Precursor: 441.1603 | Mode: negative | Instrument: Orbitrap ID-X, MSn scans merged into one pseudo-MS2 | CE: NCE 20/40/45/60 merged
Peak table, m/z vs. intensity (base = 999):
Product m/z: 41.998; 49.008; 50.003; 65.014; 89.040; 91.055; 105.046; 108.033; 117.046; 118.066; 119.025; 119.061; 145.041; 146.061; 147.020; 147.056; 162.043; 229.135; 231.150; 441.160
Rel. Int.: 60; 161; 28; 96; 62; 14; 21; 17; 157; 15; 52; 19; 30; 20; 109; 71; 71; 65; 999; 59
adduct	[M-H]-
formula	C22H26N4O4S
smiles	Cc1cccc(CNC(=O)C2CCN(S(=O)(=O)c3ccc(-c4cc(C)[nH]n4)o3)CC2)c1
name	1-{[5-(3-METHYL-1H-PYRAZOL-5-YL)FURAN-2-YL]SULFONYL}-N-[(3-METHYLPHENYL)METHYL]PIPERIDINE-4-CARBOXAMIDE
